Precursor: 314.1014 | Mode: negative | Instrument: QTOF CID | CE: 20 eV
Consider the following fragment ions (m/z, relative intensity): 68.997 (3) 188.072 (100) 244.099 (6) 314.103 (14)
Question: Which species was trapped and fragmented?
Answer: [M-H]-
Question: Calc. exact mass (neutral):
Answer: 315.1082
Question: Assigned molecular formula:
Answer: C15H16F3NO3
Question: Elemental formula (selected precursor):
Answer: C15H15F3NO3-
Question: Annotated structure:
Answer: Cc1cc2cc(C(=O)NCCC(O)C(F)(F)F)oc2cc1C
